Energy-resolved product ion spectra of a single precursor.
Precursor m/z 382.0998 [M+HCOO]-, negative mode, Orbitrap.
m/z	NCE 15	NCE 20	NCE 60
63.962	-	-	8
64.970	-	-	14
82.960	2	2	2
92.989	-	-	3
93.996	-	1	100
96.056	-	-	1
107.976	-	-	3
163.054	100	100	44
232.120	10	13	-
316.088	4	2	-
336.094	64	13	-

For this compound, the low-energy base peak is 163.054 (C5H11N2O2S-) and the high-energy base peak is 93.996 (CH4NO2S-).
{"fragments": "336.094 C11H16F2N5O3S-; 163.054 C5H11N2O2S-; 93.996 CH4NO2S-; 64.970 HO2S-", "formula": "C11H17F2N5O3S", "smiles": "CNS(=O)(=O)C1CCN(C(=O)Nc2cnn(C)c2C(F)F)C1"}
